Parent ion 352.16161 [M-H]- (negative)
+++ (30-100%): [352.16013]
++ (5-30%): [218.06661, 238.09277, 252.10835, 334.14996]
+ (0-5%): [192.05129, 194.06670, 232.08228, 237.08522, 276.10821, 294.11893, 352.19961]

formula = C15H23N5O5
neutral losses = H2O (water) to 334.14996
rdbe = 7
groups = alcohol; imidazole; pyrimidine
smiles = C=CCOCC(O)Cn1c(NCC(C)O)nc2c1c(=O)[nH]c(=O)n2C
instrument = Orbitrap ID-X
collision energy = NCE 20
